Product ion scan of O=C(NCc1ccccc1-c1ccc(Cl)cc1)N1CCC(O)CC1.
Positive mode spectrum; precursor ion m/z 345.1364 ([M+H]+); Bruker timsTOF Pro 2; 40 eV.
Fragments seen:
84.0818	40	C5H10N+
102.0922	14	C5H12NO+
128.0716	13	C6H10NO2+
165.0706	42	C13H9+
166.0784	100	C13H10+
201.0474	23	C13H10Cl+
